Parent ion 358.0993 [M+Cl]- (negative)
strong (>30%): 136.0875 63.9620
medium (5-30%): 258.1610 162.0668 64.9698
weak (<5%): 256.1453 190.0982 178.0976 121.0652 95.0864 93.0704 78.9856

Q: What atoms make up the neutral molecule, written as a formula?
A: C15H21N3O3S
Q: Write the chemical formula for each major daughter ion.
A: 258.1610 C15H20N3O-, 190.0982 C10H12N3O-, 162.0668 C8H8N3O-, 136.0875 C7H10N3-, 121.0652 C8H9O-, 64.9698 HO2S-, 63.9620 O2S-
Q: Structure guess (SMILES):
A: c1(NC(=O)C2CC23CCS(=O)(=O)CC3)n[nH]c(C2CC2)c1C
Q: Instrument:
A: Orbitrap ID-X
Q: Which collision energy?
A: 60% (normalized)
